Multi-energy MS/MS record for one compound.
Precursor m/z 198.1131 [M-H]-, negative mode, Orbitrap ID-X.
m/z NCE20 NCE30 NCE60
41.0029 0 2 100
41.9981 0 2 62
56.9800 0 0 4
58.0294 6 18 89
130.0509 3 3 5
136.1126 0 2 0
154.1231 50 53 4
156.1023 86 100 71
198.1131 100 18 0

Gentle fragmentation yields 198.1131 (C10H16NO3-) as the main ion, while stronger fragmentation makes 41.0029 (C2HO-) the main ion.
What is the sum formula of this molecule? C10H17NO3. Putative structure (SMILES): C1(C)CCC(NC(C)=O)(C(=O)O)CC1.
